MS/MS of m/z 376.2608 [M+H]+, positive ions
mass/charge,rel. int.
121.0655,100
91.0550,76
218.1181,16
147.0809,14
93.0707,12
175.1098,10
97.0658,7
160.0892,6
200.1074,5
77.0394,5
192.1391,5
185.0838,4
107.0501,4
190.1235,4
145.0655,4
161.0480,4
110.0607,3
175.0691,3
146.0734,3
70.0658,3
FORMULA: C21H33N3O3
FRAGMENTS: 218.1181 C13H16NO2+, 121.0655 C8H9O+, 91.0550 C7H7+
RDBE: 7
SMILES: COc1ccccc1CC1CCCN1C(=O)NCC1(N(C)C)CCOCC1
NAME: N-{[4-(dimethylamino)oxan-4-yl]methyl}-2-[(2-methoxyphenyl)methyl]pyrrolidine-1-carboxamide
INSTRUMENT: Bruker timsTOF Pro 2
COLLISION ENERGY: 60 eV
